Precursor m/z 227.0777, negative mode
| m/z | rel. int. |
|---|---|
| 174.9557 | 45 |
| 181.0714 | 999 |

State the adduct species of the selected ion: [M+HCOO]-
Deduce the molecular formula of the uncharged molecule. C6H14O6
What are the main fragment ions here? 181.0714 C6H13O6-
Observed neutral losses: CH2O2 (formic acid from the adduct) to 181.0714
What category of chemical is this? Organic oxygen compounds > Organooxygen compounds > Carbohydrates and carbohydrate conjugates
Pathway/superclass/class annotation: Carbohydrates > Saccharides > Monosaccharides
Which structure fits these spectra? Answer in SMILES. OCC(O)C(O)C(O)C(O)CO
Literature-reported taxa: Theonella swinhoei, Aronia melanocarpa and 88 more
Which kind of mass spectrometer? Orbitrap ID-X
Energy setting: NCE 15%
